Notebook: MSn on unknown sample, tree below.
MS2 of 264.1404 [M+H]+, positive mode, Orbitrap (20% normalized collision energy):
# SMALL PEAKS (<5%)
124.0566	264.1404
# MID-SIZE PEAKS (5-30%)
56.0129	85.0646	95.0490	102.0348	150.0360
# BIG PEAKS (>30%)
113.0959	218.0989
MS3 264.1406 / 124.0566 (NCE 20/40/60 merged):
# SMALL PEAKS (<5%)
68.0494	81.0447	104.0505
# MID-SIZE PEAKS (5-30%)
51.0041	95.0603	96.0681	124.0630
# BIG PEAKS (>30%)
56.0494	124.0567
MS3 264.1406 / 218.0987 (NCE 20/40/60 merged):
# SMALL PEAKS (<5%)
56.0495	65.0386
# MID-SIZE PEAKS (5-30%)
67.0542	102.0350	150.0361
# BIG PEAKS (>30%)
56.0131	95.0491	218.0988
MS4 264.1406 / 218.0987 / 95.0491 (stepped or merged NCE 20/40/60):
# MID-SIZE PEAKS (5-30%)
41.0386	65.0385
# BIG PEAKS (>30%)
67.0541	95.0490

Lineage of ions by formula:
C12H20F2NO3+, minus C8H12O2 gives C4H8F2NO+
C12H20F2NO3+, minus C2H6O gives C10H14F2NO2+, minus C4H7F2NO gives C6H7O+
Which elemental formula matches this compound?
C12H19F2NO3
Top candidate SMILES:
C(F)(F)OC1CN(C(=O)C2(OCC)CCCC2)C1
